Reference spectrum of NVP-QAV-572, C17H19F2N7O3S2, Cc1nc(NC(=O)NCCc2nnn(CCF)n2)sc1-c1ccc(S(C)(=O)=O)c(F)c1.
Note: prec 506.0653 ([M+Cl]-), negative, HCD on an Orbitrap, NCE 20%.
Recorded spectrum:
strong (>30%): 470.087 [C17H18F2N7O3S2-]
medium (5-30%): 285.016 442.081
weak (<5%): 367.045 381.047 422.074
